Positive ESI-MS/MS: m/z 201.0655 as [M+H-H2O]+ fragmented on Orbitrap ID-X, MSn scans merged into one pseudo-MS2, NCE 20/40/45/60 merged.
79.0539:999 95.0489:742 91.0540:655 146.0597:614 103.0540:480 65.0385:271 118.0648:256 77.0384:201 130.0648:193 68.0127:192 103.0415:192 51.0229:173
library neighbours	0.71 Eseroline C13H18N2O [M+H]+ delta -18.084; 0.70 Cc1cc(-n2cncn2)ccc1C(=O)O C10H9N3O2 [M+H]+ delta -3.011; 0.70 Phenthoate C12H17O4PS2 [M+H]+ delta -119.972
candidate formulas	C9H12F2N2S (-0.6 ppm), C8H14ClF3O (+1.2 ppm), C11H10N2O3 (-1.6 ppm), C6H11ClN6O (+2.3 ppm), C6H10F4N2O2 (+4.3 ppm); 6 CHNOPSFCl formulas within 5 ppm
formula	C11H10N2O3
smiles	Cc1ccc(-n2[nH]c(C(=O)O)cc2=O)cc1
